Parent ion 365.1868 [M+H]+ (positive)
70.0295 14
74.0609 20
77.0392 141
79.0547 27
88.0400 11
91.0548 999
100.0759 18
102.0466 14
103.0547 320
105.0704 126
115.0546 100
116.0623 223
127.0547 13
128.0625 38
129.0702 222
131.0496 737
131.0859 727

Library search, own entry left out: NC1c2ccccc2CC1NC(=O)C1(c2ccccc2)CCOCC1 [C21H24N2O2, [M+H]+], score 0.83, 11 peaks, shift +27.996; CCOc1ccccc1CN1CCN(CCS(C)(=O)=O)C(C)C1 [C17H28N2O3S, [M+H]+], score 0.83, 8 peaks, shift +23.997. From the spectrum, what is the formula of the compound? C22H24N2O3. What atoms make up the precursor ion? C22H25N2O3+. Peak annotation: 131.0859 C10H11+, 131.0496 C9H7O+, 116.0623 C9H8+, 103.0547 C8H7+, 91.0548 C7H7+. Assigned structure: O=C(NCc1coc2ccccc12)N1CCOC(CCc2ccccc2)C1. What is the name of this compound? N-[(1-benzofuran-3-yl)methyl]-2-(2-phenylethyl)morpholine-4-carboxamide. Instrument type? Bruker timsTOF Pro 2. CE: 60 eV. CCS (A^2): 183.6.
